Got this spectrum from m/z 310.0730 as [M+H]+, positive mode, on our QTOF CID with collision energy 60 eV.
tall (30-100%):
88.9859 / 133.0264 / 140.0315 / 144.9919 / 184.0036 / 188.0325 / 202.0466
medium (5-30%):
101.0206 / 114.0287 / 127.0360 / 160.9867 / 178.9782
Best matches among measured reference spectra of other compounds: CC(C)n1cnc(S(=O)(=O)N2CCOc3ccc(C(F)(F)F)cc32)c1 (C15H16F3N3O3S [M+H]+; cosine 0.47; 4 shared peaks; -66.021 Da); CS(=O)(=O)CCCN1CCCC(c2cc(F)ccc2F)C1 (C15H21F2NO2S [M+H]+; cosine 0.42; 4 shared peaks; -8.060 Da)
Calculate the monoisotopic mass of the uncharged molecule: 309.0646
Formula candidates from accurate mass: C12H14F3NO3S (+3.5 ppm), C8H13F2N7S2 (+5.0 ppm), C13H7F4N5 (+6.4 ppm); 59 CHNOPSFCl formulas within 10 ppm
Give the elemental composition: C12H14F3NO3S
Ion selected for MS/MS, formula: C12H15F3NO3S+
Proposed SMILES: CCCS(=O)(=O)N1CCOc2c1cccc2C(F)(F)F
